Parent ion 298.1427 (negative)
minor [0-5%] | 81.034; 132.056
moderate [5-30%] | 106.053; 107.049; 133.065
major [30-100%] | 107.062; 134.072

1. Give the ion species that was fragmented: [M-H]-
2. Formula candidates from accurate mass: C16H20F3NO (+0.9 ppm), C14H17N7O (+1.7 ppm), C12H22N5O2P (-3.8 ppm), C16H26ClNS (+8.5 ppm); 27 CHNOPSFCl formulas within 10 ppm
3. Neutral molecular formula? C14H17N7O
4. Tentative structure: O=C(Nc1cnc(C2CC2)nc1)NC1CCc2ncnn2C1
5. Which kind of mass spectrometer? Bruker timsTOF Pro 2
6. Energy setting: 60 eV
7. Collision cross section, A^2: 178.1
